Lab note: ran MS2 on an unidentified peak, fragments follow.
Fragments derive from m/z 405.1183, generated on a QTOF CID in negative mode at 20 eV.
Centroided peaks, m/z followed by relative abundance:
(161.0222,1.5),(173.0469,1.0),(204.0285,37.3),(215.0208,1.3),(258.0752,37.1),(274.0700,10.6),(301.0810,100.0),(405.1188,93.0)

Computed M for [M-H]-: 405.1183 + 1.0073 = 406.1256
Filtering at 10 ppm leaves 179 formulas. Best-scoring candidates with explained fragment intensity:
C11H28Cl2N8S2 +0.1 ppm, 100%
C19H17F3N4O3 +0.7 ppm, 100%
C16H22Cl2F2N6 +1.2 ppm, 100%
C17H19F5N4S +1.3 ppm, 100%
C17H14N10O3 +1.3 ppm, 100%
C17H14N10O3 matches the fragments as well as C19H17F3N4O3; still, the formula is C19H17F3N4O3 (+0.7 ppm, RDBE 12).
Can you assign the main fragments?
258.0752 C12H11F3NO2-, loss of C7H5N3O
204.0285 C8H5F3NO2-, loss of C11H11N3O
Annotated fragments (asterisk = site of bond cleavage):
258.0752 *C(NC(=O)c1ccc(OC(F)(F)F)cc1)C(C)C
204.0285 *NC(=O)c1ccc(OC(F)(F)F)cc1
Assigned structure C(NC(=O)c1ccc(OC(F)(F)F)cc1)(c1nc(-c2ccncc2)no1)C(C)C; molecular formula C19H17F3N4O3.
Record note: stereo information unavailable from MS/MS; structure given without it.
